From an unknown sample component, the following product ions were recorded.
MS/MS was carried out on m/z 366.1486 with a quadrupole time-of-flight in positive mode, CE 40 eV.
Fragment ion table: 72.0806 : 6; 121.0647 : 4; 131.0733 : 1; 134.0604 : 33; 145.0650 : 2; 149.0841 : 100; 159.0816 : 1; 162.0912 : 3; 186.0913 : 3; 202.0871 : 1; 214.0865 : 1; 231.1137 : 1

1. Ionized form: [M+H]+
2. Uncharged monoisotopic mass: 365.1409
3. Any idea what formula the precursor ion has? C17H24N3O4S+
4. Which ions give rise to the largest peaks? 149.0841 C9H11NO+, 134.0604 C8H8NO+, 72.0806 C4H10N+
5. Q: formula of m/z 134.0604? C8H8NO+
6. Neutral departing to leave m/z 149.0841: C8H13N2O3S
7. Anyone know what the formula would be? C17H23N3O4S
8. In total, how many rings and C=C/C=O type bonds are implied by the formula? 8
9. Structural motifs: methoxy, tertiary amine, sulfonamide, benzene ring, pyrrolidine
10. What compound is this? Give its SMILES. COc1ccc(C(CNS(=O)(=O)Cc2ccon2)N2CCCC2)cc1
